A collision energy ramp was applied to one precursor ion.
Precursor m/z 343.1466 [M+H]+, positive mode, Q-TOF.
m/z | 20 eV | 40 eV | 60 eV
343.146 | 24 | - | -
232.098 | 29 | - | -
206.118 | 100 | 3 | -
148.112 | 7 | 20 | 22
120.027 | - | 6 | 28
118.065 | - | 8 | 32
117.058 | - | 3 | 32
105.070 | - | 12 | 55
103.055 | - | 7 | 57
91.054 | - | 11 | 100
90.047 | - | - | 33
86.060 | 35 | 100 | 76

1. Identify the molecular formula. C16H20F2N2O4
2. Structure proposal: CCN1C(=O)COC(C(=O)NCC(F)(F)CO)C1c1ccccc1
